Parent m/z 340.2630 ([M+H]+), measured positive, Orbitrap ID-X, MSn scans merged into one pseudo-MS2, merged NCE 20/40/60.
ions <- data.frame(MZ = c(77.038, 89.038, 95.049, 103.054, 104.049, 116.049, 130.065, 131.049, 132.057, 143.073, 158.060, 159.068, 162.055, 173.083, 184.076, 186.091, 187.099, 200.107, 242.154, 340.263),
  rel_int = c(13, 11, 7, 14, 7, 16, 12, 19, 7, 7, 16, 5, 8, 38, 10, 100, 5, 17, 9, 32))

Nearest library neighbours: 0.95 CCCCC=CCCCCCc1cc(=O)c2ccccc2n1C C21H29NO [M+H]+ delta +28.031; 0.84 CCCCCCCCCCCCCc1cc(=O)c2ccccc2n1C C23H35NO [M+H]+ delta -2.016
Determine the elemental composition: C23H33NO
For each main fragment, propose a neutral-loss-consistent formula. 200.107 C13H14NO+; 186.091 C12H12NO+; 173.083 C11H11NO+
Peaks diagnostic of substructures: 77.038 = phenyl
Identify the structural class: Organoheterocyclic compounds > Quinolines and derivatives
SMILES: Cn1c(CCCCCCCC=CCCCC)cc(=O)c2ccccc21
Compound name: Evocarpine
Most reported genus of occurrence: Tetradium
